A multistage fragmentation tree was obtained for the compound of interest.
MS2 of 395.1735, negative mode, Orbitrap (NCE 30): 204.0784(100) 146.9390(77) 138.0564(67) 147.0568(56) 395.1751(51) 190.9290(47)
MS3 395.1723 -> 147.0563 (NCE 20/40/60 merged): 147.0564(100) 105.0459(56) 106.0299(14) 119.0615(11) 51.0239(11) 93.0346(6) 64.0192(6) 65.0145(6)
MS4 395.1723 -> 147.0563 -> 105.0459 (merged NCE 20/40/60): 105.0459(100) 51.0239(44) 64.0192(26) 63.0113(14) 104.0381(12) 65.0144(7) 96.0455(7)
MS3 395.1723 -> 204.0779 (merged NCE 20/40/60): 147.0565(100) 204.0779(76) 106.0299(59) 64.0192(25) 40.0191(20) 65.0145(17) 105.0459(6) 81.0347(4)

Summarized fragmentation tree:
C21H23N4O4- -(C13H16N2O3)-> C8H7N2O- -(C2H2O)-> C6H5N2-
C21H23N4O4- -(C11H13NO2)-> C10H10N3O2-
Q: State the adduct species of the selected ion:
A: [M-H]-
Q: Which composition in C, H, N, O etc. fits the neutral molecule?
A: C21H24N4O4
Q: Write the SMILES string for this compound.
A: C1CN(C(=O)c2cc(C)oc2C)CC1N(C)C(=O)c1cc(-c2ccc(C)o2)n[nH]1
